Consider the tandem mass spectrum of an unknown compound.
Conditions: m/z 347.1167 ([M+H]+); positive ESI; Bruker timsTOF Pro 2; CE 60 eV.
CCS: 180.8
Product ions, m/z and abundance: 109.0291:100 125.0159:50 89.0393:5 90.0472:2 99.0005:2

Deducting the [M+H]+ adduct from the precursor gives 347.1167 - 1.0073 = 346.1094 Da.
91 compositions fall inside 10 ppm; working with C18H19ClN2O3 (+2.9 ppm; RDBE 10).
Explained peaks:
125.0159 C7H6Cl+, loss of C11H14N2O3; chlorobenzyl
109.0291 C6H5O2+, loss of C12H15ClN2O
89.0393 C7H5+, loss of C11H15ClN2O3
Confirmed: Cc1occc1C(=O)N1CCN(C(=O)Cc2ccccc2Cl)CC1 (C18H19ClN2O3).
